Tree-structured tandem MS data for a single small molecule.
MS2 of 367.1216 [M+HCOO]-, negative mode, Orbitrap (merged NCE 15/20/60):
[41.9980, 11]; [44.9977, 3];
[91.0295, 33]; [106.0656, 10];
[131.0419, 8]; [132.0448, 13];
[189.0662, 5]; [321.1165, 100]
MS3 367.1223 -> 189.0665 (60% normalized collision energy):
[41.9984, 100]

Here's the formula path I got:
C16H17F2N4O4- -(C6H8F2N2O2)-> C10H9N2O2-
Formula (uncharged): C15H16F2N4O2
Give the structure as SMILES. CNC(=O)c1ccc(C)c(NC(=O)c2cn(C)nc2C(F)F)c1
